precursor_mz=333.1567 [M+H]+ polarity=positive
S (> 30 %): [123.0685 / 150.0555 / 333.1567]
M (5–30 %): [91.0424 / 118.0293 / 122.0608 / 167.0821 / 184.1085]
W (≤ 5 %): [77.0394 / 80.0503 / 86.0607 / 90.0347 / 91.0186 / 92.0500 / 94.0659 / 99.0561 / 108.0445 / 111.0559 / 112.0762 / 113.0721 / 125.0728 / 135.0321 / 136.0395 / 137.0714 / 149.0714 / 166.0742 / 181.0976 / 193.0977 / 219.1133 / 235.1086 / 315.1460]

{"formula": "C16H20N4O4", "precursor_ion": "C16H21N4O4+", "name": "2-(2-methoxypyridin-4-yl)-N-[(3S,4S)-4-[(1-methyl-1H-pyrazol-4-yl)oxy]oxolan-3-yl]acetamide", "smiles": "COc1cc(CC(=O)NC2COCC2Oc2cnn(C)c2)ccn1", "instrument": "Bruker timsTOF Pro 2", "collision_energy": "20/40/60 eV combined", "ccs": "175.1"}
